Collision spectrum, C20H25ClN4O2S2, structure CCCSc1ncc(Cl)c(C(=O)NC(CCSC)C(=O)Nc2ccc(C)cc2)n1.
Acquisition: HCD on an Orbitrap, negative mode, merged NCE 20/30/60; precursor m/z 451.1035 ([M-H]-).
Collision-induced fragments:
41.998/9.8 CNO-
46.995/13.2 CH3S-
106.065/23.1
155.016/18.0
170.027/50.5
189.065/9.7
215.081/21.6
263.084/100.0
